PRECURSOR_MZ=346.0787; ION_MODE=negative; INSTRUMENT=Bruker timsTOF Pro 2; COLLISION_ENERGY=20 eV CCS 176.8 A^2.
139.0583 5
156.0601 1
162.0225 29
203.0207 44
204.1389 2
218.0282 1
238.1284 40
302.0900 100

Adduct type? [M-H]-. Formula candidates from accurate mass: C14H21NO5S2 (-0.4 ppm), C15H17N5OS2 (-4.3 ppm), C10H12F3N9S (-8.3 ppm); 86 CHNOPSFCl formulas within 10 ppm. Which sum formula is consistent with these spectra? C14H21NO5S2. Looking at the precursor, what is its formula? C14H20NO5S2-. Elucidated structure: OC(=O)c1cc(S(=O)(=O)N2CCCC2CO)c(C(C)(C)C)s1. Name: 5-tert-butyl-4-{[(2R)-2-(hydroxymethyl)pyrrolidin-1-yl]sulfonyl}thiophene-2-carboxylic acid.
